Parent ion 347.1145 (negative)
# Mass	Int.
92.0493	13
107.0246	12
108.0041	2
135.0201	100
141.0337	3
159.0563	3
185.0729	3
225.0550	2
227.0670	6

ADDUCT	[M-H]-
NEUTRAL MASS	348.1222
CANDIDATE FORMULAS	C15H20F3N2O2P (+0.9 ppm), C9H22F2N6O2S2 (+1.2 ppm), C19H16N4O3 (-1.3 ppm), C12H16N10OS (-3.3 ppm), C13H20F4O6 (+6.2 ppm); 89 CHNOPSFCl formulas within 10 ppm
FORMULA	C19H16N4O3
FRAGMENTS	185.0729 C11H9N2O-; 135.0201 C6H3N2O2-; 107.0246 C5H3N2O-; 92.0493 C6H6N-
RDBE	14
SMILES	Cc1ccc(C(=O)Nc2ccc(Oc3cccc(C(N)=O)c3)nc2)cn1
INSTRUMENT	Bruker timsTOF Pro 2
COLLISION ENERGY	60 eV
CCS	205.4
